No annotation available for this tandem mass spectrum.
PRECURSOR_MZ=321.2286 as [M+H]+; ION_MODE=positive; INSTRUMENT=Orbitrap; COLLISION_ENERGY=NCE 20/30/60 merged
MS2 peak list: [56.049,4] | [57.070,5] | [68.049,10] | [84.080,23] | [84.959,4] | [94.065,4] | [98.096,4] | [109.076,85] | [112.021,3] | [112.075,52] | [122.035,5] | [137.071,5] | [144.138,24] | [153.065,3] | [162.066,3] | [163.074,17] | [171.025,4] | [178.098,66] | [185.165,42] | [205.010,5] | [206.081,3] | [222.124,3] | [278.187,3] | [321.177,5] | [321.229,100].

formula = C17H28N4O2
groups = amide; piperidine; pyrazole
smiles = Cc1n[nH]c(C)c1CC(=O)N1CCC(C(=O)NCC(C)C)CC1
